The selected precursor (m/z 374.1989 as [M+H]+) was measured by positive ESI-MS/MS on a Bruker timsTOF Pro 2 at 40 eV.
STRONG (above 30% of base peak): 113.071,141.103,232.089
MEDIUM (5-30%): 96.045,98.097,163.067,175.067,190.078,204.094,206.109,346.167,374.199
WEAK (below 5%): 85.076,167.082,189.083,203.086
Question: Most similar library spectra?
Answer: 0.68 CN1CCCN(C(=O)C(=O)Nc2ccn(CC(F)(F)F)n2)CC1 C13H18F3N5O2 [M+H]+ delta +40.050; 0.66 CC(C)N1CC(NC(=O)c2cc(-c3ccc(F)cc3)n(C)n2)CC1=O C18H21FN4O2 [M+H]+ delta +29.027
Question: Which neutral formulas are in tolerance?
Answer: C19H24FN5O2 (+0.6 ppm), C11H28FN7O4S (+2.3 ppm), C17H29FN3O3P (-3.8 ppm), C15H32FNO6S (-4.9 ppm); 53 CHNOPSFCl formulas within 10 ppm
Question: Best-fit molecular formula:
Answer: C19H24FN5O2
Question: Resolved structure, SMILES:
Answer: CN(C)C1CCN(C(=O)C(=O)N2CCN(c3ccc(F)cc3C#N)CC2)C1
